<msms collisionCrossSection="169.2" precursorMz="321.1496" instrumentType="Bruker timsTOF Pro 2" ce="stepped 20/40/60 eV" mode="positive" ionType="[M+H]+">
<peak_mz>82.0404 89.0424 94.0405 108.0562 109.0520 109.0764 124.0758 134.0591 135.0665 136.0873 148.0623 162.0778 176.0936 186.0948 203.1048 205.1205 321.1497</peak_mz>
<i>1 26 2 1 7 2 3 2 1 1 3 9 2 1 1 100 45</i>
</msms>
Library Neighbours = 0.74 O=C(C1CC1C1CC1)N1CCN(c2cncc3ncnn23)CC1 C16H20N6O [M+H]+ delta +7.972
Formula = C14H20N6OS
Smiles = CCC(SC)C(=O)N1CCN(c2cncc3ncnn23)CC1
